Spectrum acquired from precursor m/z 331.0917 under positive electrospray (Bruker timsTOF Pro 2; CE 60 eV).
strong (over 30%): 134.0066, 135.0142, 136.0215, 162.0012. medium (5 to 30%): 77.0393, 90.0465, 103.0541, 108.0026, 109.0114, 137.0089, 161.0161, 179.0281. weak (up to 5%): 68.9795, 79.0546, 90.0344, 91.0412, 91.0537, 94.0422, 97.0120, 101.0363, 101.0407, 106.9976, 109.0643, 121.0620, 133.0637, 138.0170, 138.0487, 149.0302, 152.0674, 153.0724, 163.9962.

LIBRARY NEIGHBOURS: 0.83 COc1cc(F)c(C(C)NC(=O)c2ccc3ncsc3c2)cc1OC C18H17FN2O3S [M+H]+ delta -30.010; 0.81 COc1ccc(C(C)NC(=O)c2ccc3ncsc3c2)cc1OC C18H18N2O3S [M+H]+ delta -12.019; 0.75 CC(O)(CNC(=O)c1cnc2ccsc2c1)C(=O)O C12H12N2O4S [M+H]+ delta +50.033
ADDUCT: [M+H]+
NEUTRAL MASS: 330.0838
CANDIDATE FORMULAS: C19H19ClOS (-0.3 ppm), C17H15FN2O2S (+1.8 ppm), C12H11ClN10 (-3.8 ppm); 84 CHNOPSFCl formulas within 10 ppm
FORMULA: C17H15FN2O2S
RDBE: 11
GROUPS: amide, methoxy, benzene ring, thiazole
SMILES: COc1cccc(C(CF)NC(=O)c2ccc3ncsc3c2)c1
